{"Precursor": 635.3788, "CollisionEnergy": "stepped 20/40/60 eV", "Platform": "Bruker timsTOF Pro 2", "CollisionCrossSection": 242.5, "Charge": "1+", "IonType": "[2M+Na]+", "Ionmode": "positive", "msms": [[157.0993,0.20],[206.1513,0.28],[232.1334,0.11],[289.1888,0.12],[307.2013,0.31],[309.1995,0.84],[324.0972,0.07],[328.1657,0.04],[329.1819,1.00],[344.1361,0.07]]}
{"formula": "C17H26N2O3", "fragments": "289.1888 C15H26N2NaO2+; 232.1334 C14H18NO2+", "smiles": "CC(C)(C)c1cccc(OCCNC(=O)N2CCOCC2)c1"}
